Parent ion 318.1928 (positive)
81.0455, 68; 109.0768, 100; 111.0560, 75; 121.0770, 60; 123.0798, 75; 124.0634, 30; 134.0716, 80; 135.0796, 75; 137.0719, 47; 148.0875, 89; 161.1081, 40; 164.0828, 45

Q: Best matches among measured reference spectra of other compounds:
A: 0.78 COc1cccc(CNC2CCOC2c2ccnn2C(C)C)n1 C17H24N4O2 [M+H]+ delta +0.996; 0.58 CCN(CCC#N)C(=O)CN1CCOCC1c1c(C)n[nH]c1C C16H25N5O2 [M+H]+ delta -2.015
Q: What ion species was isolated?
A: [M+H]+
Q: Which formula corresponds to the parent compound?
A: C16H23N5O2
Q: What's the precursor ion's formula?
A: C16H24N5O2+
Q: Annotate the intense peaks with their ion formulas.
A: 148.0875 C8H10N3+; 134.0716 C7H8N3+; 111.0560 C5H7N2O+; 109.0768 C6H9N2+; 81.0455 C4H5N2+
Q: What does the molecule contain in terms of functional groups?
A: methoxy; secondary amine; pyrazole; pyrimidine
Q: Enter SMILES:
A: COc1nccc(CNC2CCOC2c2ccnn2C(C)C)n1
Q: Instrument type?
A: Bruker timsTOF Pro 2
Q: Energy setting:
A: 40 eV
Q: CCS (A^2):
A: 170.9
